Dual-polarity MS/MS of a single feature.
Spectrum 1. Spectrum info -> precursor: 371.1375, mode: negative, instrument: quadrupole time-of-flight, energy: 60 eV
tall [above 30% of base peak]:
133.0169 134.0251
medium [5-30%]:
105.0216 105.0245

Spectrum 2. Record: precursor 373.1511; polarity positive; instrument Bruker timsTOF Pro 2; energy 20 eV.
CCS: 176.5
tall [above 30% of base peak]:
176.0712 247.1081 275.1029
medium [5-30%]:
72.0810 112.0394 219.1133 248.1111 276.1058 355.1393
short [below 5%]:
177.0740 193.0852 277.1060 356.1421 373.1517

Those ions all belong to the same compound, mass 372.1448 from 371.1375 as [M-H]-; 372.1438 from 373.1511 as [M+H]+.
Give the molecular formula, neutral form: C18H20N4O5
Peak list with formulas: from the [M+H]+ precursor, 355.1393 C18H19N4O4+, 275.1029 C14H15N2O4+, 247.1081 C13H15N2O3+, 219.1133 C12H15N2O2+, 176.0712 C10H10NO2+
Structure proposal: CCOc1cc(C#N)ccc1OCC(=O)N(C)CC(=O)Nc1cc(C)on1
